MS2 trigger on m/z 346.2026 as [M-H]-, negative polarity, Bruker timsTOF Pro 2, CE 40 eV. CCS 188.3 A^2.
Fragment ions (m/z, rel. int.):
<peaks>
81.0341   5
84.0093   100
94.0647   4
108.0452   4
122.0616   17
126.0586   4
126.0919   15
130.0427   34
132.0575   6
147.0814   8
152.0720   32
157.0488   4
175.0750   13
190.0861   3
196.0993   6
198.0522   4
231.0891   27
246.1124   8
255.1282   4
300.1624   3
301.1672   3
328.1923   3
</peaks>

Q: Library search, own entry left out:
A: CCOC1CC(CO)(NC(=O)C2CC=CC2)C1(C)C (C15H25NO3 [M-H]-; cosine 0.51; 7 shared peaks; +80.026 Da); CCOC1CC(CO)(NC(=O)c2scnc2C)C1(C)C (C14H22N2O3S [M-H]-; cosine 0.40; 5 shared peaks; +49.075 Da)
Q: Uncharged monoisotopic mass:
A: 347.2097
Q: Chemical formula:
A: C20H29NO4
Q: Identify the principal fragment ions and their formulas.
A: 152.0720 C8H10NO2-; 130.0427 C9H6O-; 84.0093 C3H2NO2-
Q: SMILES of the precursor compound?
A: CCOC1CC(CO)(NC(=O)C2CCc3ccc(OC)cc32)C1(C)C
